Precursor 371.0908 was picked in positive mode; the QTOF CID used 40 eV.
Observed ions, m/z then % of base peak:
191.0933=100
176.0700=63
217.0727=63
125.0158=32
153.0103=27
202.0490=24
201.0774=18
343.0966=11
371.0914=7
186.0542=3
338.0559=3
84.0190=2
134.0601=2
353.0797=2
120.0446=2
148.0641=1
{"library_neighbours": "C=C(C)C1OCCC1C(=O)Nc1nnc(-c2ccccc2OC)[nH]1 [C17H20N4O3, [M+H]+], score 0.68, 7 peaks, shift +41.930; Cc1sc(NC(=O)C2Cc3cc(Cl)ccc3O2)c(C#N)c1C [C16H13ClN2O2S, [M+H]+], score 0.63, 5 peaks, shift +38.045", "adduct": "[M+H]+", "formula": "C18H15ClN4O3", "fragments": "217.0727 C10H9N4O2+, 191.0933 C9H11N4O+, 125.0158 C7H6Cl+", "smiles": "c1cc(Cl)cc2c1OC(C(=O)Nc1nnc(-c3ccccc3OC)[nH]1)C2"}
